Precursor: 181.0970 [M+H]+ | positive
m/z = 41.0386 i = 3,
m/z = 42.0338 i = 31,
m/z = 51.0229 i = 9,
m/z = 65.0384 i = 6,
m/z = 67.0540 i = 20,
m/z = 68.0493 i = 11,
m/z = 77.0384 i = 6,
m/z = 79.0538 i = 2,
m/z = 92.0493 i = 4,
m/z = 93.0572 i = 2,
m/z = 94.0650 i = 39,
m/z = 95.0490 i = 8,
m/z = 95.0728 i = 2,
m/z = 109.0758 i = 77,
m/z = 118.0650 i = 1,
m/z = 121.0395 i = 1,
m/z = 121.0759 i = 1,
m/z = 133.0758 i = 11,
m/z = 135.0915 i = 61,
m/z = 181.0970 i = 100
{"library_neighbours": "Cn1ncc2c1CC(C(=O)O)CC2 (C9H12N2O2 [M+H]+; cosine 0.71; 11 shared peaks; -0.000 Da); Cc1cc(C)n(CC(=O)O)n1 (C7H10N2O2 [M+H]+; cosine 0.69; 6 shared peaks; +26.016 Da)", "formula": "C9H12N2O2", "smiles": "[nH]1c(C)nc2c1CC(C(=O)O)CC2", "instrument": "Orbitrap ID-X, MSn scans merged into one pseudo-MS2", "collision_energy": "stepped or merged NCE 20/40/45/60"}
